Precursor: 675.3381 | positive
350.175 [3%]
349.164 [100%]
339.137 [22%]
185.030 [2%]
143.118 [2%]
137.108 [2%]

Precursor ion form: [2M+Na]+
Calc. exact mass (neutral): 326.1743
Formula: C18H22N4O2
Key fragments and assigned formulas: 349.164 C18H22N4NaO2+
Structure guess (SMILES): CC1CC(C(=O)Nc2nc3ccccc3nc2N2CCCC2)CO1
MS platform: Bruker timsTOF Pro 2
CE: 40 eV
Collision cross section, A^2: 252.9
